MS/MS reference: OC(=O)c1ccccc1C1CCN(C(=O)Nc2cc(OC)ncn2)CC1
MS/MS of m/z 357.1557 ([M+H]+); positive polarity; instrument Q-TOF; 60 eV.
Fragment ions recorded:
m/z 68.0135;3 91.0545;11 105.0702;11 111.0194;57 115.0544;23 117.0702;29 127.0548;21 128.0624;100 130.0764;4 131.0867;5 141.0699;10 143.0860;30 144.0586;2 145.1006;3 152.0458;32 152.0631;11 153.0710;8 157.0648;5 170.0959;5 171.0818;5
